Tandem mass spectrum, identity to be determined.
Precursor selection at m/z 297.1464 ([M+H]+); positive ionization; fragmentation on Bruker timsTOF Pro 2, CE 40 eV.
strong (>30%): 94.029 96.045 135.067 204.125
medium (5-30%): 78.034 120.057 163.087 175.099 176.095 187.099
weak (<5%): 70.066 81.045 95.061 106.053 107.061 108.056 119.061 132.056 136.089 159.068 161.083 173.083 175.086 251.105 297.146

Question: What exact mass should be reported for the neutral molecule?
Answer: 296.1386
Question: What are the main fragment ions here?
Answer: 204.125 C10H14N5+; 187.099 C10H11N4+; 176.095 C8H10N5+; 163.087 C9H11N2O+; 135.067 C6H7N4+; 120.057 C6H6N3+; 96.045 C5H6NO+; 94.029 C5H4NO+
Question: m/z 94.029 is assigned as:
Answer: C5H4NO+
Question: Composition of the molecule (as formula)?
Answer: C15H16N6O
Question: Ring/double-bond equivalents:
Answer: 11
Question: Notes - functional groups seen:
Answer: amide; aniline nitrogen; pyrrolidine; imidazole
Question: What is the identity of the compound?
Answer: N-{imidazo[1,2-b]pyridazin-6-yl}-1-(1H-pyrrole-3-carbonyl)pyrrolidin-3-amine
Question: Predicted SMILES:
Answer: O=C(c1cc[nH]c1)N1CCC(Nc2ccc3nccn3n2)C1
